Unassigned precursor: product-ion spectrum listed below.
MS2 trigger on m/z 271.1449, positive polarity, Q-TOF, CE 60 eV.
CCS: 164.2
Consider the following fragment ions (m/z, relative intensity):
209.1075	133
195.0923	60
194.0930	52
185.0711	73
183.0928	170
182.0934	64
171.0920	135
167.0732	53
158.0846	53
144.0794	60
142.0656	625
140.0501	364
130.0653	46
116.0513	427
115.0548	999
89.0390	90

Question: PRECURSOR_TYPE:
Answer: [M+H]+
Question: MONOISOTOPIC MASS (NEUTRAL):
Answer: 270.1368
Question: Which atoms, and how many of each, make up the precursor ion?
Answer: C16H19N2O2+
Question: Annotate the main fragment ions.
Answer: 183.0928 C12H11N2+; 142.0656 C10H8N+; 140.0501 C10H6N+
Question: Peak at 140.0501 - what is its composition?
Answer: C10H6N+
Question: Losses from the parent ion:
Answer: C4H8O2 (C4H8O2) to 183.0928
Question: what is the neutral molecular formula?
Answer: C16H18N2O2
Question: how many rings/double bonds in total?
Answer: 9
Question: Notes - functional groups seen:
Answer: carboxylic acid, aniline nitrogen, benzene ring, pyridine, pyrrolidine
Question: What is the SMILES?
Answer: Cc1cc(N2CC(C)C(C(=O)O)C2)nc2ccccc12
